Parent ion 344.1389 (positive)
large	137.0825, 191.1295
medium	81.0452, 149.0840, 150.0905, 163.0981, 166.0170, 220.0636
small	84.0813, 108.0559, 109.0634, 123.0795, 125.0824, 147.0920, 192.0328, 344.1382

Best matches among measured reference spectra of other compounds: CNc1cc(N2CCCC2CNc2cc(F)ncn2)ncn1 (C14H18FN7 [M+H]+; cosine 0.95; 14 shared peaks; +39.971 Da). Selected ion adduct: [M+H]+. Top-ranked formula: C16H18ClN7. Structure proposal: CNc1cc(N2CCCC2CNc2ncc(C#N)cc2Cl)ncn1. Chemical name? 5-chloro-6-[({1-[6-(methylamino)pyrimidin-4-yl]pyrrolidin-2-yl}methyl)amino]pyridine-3-carbonitrile. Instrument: Bruker timsTOF Pro 2. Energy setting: 40 eV. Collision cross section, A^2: 183.4.
